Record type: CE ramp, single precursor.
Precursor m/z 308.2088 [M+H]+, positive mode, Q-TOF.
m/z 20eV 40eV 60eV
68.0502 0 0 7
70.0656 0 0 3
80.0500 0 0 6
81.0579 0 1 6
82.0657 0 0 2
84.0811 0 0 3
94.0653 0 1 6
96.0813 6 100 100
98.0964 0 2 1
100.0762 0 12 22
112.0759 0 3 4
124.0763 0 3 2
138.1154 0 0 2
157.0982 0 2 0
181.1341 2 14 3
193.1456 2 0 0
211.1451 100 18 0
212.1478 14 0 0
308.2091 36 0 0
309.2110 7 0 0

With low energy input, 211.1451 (C11H19N2O2+) is the prominent product ion; with high energy input, 96.0813 (C6H10N+) is.
{"formula": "C15H25N5O2", "smiles": "Cc1nc(C)n(C2CCCN(CC(=O)N3CCOCC3)C2)n1"}
